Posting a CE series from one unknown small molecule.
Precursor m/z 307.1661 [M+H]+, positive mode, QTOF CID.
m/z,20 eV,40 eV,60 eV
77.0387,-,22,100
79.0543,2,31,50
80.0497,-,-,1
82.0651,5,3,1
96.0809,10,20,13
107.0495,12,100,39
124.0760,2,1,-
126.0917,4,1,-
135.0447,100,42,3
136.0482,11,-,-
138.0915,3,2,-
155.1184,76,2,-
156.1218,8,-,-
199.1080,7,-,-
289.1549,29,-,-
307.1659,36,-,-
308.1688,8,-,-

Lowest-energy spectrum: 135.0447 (C8H7O2+) on top. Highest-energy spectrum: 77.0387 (C6H5+) on top.
Fragments: 289.1549 C16H21N2O3+; 155.1184 C8H15N2O+; 135.0447 C8H7O2+; 107.0495 C7H7O+; 96.0809 C6H10N+; 79.0543 C6H7+; 77.0387 C6H5+
Formula: C16H22N2O4
Smiles: CNC(=O)CC1(O)CCCN(C(=O)c2ccoc2C2CC2)C1
